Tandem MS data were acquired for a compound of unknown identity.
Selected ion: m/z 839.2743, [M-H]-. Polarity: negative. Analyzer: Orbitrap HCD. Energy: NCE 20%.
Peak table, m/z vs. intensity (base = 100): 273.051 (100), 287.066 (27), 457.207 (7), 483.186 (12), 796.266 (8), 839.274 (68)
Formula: C42H45ClN8O7S
Smiles: Cc1sc2c(c1C)C(c1ccc(Cl)cc1)=NC(CC(=O)NCCCCCCCCNC(=O)COc1cccc3c1C(=O)N(C1CCC(=O)NC1=O)C3=O)c1nnc(C)n1-2
Name: dBET6
